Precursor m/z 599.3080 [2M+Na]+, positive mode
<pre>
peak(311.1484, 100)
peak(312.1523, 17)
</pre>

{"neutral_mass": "288.1586", "formula": "C15H20N4O2", "fragments": "311.1484 C15H20N4NaO2+", "instrument": "Bruker timsTOF Pro 2", "collision_energy": "20 eV", "ccs": "261.3"}
